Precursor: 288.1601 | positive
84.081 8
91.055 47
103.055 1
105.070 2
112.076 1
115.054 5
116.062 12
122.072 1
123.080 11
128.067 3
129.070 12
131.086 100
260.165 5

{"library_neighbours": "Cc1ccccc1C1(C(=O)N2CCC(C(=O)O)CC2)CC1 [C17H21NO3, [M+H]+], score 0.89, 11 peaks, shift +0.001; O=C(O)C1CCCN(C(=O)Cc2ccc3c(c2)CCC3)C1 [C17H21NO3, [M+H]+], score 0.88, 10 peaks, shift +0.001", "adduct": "[M+H]+", "formula": "C17H21NO3", "neutral_losses": "CO (carbon monoxide) to 260.165", "rdbe": "8", "smiles": "Cc1ccccc1C1(C(=O)N2CCC(C)(C(=O)O)C2)CC1", "instrument": "Bruker timsTOF Pro 2", "collision_energy": "40 eV", "ccs": "164.3"}
